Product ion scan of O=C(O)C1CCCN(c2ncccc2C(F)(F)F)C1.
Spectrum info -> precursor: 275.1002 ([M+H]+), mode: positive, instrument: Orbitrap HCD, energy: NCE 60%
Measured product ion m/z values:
Large (> 30 %): [67.0541,128.0305,144.0255,175.0479,181.0572,189.0634,201.0635,229.0948]
